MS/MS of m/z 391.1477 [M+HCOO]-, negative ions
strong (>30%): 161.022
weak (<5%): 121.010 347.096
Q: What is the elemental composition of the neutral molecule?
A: C16H21F3N2O3
Q: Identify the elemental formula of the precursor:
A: C17H22F3N2O5-
Q: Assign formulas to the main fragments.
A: 161.022 C7H4F3O-
Q: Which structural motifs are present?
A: alcohol, urea, benzene ring, pyrrolidine, trifluoromethyl
Q: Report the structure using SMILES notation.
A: CC(O)C1CCN(C(=O)NCCOc2ccc(C(F)(F)F)cc2)C1
Q: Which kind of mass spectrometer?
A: Bruker timsTOF Pro 2
Q: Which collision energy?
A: 40 eV
Q: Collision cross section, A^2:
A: 190.4
